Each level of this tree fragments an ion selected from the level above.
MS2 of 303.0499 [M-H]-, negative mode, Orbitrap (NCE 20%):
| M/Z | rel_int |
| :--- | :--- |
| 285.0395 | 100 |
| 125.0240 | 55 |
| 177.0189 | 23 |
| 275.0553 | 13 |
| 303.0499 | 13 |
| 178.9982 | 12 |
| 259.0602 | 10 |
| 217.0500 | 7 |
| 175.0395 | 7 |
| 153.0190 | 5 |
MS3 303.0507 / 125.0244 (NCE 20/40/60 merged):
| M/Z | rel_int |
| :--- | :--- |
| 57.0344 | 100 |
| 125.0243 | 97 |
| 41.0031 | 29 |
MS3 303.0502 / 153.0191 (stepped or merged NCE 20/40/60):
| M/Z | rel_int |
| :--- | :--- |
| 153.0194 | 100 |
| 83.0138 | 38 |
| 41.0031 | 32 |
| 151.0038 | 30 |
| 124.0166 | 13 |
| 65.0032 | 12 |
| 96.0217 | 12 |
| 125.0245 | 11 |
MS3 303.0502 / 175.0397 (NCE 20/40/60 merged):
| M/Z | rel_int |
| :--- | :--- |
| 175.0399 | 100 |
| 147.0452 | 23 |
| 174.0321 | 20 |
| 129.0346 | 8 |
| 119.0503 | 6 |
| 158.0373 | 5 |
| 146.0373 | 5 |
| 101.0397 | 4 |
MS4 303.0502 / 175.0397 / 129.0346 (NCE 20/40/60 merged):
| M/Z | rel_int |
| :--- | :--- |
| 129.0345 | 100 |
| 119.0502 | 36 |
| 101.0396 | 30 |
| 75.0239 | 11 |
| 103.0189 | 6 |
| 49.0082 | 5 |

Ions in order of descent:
C15H11O7-, minus C9H6O4 gives C6H5O3-
C15H11O7-, minus C8H6O3 gives C7H5O4-
- Which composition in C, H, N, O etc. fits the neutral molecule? C15H12O7
- State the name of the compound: Taxifolin
- Structure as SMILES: O=C1c2c(O)cc(O)cc2OC(c2ccc(O)c(O)c2)C1O
- Name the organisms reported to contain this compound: Silybum marianum, Pinus sylvestris and others
